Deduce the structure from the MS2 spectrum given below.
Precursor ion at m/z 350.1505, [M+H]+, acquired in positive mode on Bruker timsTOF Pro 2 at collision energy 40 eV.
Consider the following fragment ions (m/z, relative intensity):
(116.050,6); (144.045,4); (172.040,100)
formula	C20H19N3O3
smiles	O=C(c1cccc2ccc(O)nc12)N1CCC(OCc2ccncc2)C1
